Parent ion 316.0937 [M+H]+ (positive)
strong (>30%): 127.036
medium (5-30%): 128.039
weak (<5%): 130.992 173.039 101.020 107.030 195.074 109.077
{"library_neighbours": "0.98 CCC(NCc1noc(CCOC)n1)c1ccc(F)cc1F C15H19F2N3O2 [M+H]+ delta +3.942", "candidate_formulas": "C12H14FN3O6 (-0.8 ppm), C13H15F2N3O2S (+3.6 ppm), C10H19FNO7P (-6.0 ppm), C15H16ClF2NO2 (+8.4 ppm); 53 CHNOPSFCl formulas within 10 ppm", "formula": "C13H15F2N3O2S", "groups": "sulfonamide; benzene ring; imidazole; aryl fluoride", "smiles": "CC(C)n1cnc(S(=O)(=O)NCc2cc(F)ccc2F)c1", "name": "N-[(2,5-difluorophenyl)methyl]-1-(propan-2-yl)-1H-imidazole-4-sulfonamide", "instrument": "Bruker timsTOF Pro 2", "collision_energy": "40 eV", "ccs": "165.1"}
